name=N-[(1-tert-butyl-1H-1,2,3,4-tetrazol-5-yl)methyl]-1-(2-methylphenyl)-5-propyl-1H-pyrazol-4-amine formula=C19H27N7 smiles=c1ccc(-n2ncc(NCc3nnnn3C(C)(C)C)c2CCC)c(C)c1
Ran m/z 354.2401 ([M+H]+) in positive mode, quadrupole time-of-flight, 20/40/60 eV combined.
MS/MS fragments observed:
<masses>228.1503 354.2404 198.1031 298.1777 184.0894 160.1117 213.1263 171.0893</masses>
<heights>100 90 22 22 21 13 12 12</heights>
<annotation>"C14H18N3+" "C19H28N7+" "C12H12N3+" "C15H20N7+" "" "" "C13H15N3+" ""</annotation>
